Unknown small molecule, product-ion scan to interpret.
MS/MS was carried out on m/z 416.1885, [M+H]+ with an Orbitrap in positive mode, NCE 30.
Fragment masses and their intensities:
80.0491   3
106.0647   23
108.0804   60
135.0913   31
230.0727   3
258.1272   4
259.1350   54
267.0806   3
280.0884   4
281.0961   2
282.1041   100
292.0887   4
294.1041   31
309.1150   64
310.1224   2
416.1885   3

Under [M+H]+, neutral M equals 416.1885 - 1.0073 = 415.1812 Da.
formula_candidates=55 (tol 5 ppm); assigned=C26H26ClN3; error=-0.7 ppm; rdbe=15
Assign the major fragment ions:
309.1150 C19H18ClN2+, loss of C7H9N
282.1041 C18H17ClN+, loss of C8H10N2
259.1350 C19H17N+, loss of C7H10ClN2
135.0913 C8H11N2+, loss of C18H16ClN
108.0804 C7H10N+, loss of C19H17ClN2
Substructures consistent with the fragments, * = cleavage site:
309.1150 *N1CCC(=C2c3ccc(Cl)cc3CCc3cccnc32)CC1
108.0804 *Cc1cncc(C)c1
Here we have Rupatadine, C26H26ClN3, whose SMILES is Cc1cncc(CN2CCC(=C3c4ccc(Cl)cc4CCc4cccnc43)CC2)c1.
